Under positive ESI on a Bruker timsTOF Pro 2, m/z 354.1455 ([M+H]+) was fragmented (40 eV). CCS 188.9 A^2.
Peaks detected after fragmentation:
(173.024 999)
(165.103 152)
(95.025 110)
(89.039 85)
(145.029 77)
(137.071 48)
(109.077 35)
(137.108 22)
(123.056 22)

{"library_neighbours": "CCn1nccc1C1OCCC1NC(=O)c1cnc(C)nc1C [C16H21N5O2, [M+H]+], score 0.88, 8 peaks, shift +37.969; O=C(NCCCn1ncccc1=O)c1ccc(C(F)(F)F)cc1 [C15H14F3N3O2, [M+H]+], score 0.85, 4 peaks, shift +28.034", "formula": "C19H19N3O4", "smiles": "CCn1nccc1C1OCCC1NC(=O)c1coc(=O)c2ccccc12"}
